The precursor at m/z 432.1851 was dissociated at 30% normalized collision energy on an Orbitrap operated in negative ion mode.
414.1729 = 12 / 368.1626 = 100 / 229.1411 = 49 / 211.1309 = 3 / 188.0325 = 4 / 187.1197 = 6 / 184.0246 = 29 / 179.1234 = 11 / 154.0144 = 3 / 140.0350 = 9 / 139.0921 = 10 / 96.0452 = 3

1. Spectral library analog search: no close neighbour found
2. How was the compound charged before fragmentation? [M-H]-
3. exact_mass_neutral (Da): 433.1921
4. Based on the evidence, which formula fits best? C15H27N7O8
5. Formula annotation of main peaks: 414.1729 C15H24N7O7-, 229.1411 C8H17N6O2-, 184.0246 C7H6NO5-, 154.0144 C6H4NO4-, 140.0350 C6H6NO3-, 96.0452 C5H6NO-
6. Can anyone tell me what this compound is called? Arg-gly-asp-ser
7. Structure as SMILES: NC(N)=NCCCC(N)C(=O)NCC(=O)NC(CC(=O)O)C(=O)NC(CO)C(=O)O
